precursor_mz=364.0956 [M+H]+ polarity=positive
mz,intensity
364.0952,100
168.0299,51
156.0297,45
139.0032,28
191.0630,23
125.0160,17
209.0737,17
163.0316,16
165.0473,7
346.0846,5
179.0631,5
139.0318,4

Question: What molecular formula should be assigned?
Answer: C18H18ClNO5
Question: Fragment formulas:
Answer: 191.0630 C12H12Cl+, 168.0299 C7H6NO4+, 156.0297 C6H6NO4+, 139.0032 C6H3O4+, 125.0160 C7H6Cl+
Question: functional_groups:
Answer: carboxylic acid, amide, benzene ring, furan, aryl chloride
Question: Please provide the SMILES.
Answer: O1CCC(CNC(=O)c2ccc(C(=O)O)o2)(c2ccccc2Cl)CC1
Question: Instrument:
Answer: Bruker timsTOF Pro 2
Question: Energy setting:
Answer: 20 eV
Question: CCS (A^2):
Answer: 178.3
